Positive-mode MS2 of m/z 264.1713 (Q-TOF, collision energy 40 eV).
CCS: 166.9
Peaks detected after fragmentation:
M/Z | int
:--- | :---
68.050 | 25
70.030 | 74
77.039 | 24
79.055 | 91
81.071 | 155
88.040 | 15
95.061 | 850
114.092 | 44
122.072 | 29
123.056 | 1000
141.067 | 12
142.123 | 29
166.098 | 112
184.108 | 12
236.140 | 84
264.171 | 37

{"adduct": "[M+H]+", "formula": "C14H21N3O2", "smiles": "Cn1nccc1CC(=O)N1CCOCC1C1CCC1"}
